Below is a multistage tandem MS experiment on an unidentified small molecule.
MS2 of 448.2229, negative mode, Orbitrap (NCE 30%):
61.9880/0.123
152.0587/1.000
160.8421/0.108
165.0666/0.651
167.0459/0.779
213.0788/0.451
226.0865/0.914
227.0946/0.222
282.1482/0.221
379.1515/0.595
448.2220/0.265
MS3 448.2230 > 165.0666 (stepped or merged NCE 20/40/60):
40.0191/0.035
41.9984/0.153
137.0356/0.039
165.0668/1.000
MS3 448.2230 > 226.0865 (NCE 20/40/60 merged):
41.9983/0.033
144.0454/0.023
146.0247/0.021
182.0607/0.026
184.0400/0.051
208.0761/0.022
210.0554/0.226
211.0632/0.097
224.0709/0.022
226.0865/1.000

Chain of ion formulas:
C26H30N3O4- -(C18H21NO2)-> C8H9N2O2-
C26H30N3O4- -(C12H18N2O2)-> C14H12NO2-
Q: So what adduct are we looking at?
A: [M-H]-
Q: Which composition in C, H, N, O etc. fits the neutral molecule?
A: C26H31N3O4
Q: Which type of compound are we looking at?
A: Organoheterocyclic compounds > Benzopyrans > 1-benzopyrans
Q: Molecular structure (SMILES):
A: C=CC(C)(C)C1(CC2NC(=O)C3CCCN3C2=O)C(=O)Nc2cc3c(cc21)C=CC(C)(C)O3
Q: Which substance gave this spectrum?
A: Asperversiamide H
